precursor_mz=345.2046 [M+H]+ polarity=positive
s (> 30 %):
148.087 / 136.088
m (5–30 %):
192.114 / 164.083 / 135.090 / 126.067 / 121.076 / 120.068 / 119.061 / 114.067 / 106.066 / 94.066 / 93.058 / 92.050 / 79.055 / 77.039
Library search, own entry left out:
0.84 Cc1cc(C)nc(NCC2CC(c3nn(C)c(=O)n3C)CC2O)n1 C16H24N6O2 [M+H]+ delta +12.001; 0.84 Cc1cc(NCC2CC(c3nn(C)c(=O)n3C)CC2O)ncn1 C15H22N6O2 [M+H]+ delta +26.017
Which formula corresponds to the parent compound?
C17H24N6O2
Ring/double-bond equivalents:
9
Top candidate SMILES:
Cn1nc(C2CC(O)C(CNc3cc4c(nn3)CCC4)C2)n(C)c1=O
MS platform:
Bruker timsTOF Pro 2
CE:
60 eV
